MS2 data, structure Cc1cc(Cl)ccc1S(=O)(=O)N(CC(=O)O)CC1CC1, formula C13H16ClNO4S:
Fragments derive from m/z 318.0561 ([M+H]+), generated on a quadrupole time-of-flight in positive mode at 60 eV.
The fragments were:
72.985 = 2.3, 89.040 = 55.3, 99.000 = 36.5, 125.016 = 100.0
CCS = 165.1
